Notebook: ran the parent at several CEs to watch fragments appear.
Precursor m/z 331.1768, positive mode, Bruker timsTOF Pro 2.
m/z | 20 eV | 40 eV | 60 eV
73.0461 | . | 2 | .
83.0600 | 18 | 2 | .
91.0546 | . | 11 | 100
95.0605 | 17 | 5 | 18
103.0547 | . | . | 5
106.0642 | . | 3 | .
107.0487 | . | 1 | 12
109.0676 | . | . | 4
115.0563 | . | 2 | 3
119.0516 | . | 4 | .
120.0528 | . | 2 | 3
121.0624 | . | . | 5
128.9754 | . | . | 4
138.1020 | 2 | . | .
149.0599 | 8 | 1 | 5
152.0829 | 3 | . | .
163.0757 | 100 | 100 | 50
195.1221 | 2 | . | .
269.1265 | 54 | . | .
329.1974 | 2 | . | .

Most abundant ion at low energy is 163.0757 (C10H11O2+); at high energy it is 91.0546 (C7H7+).
- In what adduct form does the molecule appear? [M+H]+
- Write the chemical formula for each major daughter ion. 163.0757 C10H11O2+; 107.0487 C7H7O+; 95.0605 C5H7N2+; 91.0546 C7H7+; 83.0600 C4H7N2+
- Formula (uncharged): C17H22N4O3
- Best-matching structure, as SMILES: CC(NC(=O)N(C)Cc1cnn(C)c1)c1ccc2c(c1)OCCO2
